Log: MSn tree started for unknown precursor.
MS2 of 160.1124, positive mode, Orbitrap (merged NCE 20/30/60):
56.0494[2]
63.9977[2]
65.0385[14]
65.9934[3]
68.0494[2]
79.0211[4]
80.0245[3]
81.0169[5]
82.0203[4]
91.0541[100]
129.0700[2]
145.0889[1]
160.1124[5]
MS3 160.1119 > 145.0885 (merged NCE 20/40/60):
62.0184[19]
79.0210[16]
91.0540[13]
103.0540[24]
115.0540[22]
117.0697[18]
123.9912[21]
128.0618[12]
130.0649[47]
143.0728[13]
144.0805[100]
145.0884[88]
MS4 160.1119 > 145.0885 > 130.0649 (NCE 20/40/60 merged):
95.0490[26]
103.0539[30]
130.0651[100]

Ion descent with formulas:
C11H14N+ -(CH3)-> C10H11N+ -(CH3)-> C9H8N+
Note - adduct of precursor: [M+H]+. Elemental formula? C11H13N. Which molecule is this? pargyline. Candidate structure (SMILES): C#CCN(C)Cc1ccccc1.
